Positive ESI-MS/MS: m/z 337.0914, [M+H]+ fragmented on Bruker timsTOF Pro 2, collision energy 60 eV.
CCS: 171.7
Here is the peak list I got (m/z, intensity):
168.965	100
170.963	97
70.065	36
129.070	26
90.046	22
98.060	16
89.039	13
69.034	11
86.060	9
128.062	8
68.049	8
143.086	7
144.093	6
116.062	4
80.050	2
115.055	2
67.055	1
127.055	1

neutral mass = 336.0837
precursor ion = C16H22BrN2O+
fragments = 168.965 C7H6Br+; 129.070 C10H9+; 128.062 C10H8+; 98.060 C5H8NO+; 86.060 C4H8NO+; 70.065 C4H8N+; 69.034 C4H5O+; 68.049 C4H6N+
diagnostic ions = 70.065 = pyrrolinium (proline/pyrrolidine immonium)
formula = C16H21BrN2O
rdbe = 7
groups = amide, secondary amine, benzene ring, pyrrolidine, aryl bromide
smiles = O=C(NCC1(c2cccc(Br)c2)CCC1)C1CCNC1
